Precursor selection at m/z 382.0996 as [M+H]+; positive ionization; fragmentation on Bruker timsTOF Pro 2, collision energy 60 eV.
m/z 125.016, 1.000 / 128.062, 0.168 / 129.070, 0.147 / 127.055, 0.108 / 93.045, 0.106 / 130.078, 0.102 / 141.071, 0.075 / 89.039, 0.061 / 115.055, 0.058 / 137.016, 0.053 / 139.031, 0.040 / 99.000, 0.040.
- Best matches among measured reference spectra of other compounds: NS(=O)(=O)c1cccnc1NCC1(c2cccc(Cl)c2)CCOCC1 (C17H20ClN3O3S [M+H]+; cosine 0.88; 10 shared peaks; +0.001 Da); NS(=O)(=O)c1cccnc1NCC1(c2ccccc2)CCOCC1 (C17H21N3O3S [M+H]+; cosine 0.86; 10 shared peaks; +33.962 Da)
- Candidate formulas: C11H23F3N3O2PS2 (+0.5 ppm), C13H18F6NO3P (-1.4 ppm), C9H18F3N5O6S (-1.7 ppm), C17H20ClN3O3S (+2.4 ppm), C19H18ClF2NO3 (-5.3 ppm); 151 CHNOPSFCl formulas within 10 ppm
- Suggest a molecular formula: C17H20ClN3O3S
- MS2 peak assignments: 129.070 C10H9+, 128.062 C10H8+, 125.016 C7H6Cl+
- What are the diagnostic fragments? 125.016 = chlorobenzyl
- Structure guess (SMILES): NS(=O)(=O)c1cccnc1NCC1(c2ccc(Cl)cc2)CCOCC1
